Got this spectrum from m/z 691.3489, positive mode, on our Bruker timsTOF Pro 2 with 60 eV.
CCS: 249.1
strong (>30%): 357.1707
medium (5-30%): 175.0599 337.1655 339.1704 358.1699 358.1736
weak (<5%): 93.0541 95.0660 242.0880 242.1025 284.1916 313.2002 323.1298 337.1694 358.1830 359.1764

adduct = [2M+Na]+
formula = C17H23FN4O2
groups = amide, tertiary amine, pyrrolidine, furan, pyrazole
smiles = Cc1occc1C(=O)N(C)CC1CC(F)CN1Cc1ccnn1C
